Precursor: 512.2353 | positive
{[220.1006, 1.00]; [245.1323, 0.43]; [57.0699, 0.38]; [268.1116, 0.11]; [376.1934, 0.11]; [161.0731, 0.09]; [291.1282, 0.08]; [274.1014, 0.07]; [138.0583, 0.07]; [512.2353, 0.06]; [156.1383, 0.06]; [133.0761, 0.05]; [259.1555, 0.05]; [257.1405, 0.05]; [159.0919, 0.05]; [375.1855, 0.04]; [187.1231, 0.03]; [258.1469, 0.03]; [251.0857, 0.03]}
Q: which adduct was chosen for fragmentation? [M+H]+
Which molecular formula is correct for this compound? C23H37N5O4S2
Which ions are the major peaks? 291.1282 C14H19N4OS+, 268.1116 C12H18N3O2S+, 57.0699 C4H9+
Diagnostic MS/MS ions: 57.0699 = butyl cation
Class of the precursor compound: Benzene and substituted derivatives
Report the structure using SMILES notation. CCNCCS(=O)(=O)NCC1(c2ccccc2)SC(NC(=O)C(C)(C)C)=NN1C(=O)C(C)(C)C
Name: Litronesib
Instrument: Orbitrap ID-X
Collision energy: 20% (normalized)
